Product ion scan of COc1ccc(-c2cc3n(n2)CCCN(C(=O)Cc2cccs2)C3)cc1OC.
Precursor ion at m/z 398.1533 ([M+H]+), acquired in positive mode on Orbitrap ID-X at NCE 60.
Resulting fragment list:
Peak	Product m/z	intensity %
1	70.0650	21
2	97.0105	97
3	190.0864	6
4	200.0946	6
5	202.0739	5
6	217.0975	100
7	218.1053	7
8	229.0976	15
9	230.1051	7
10	231.1132	21
11	243.1133	9
12	245.1288	38
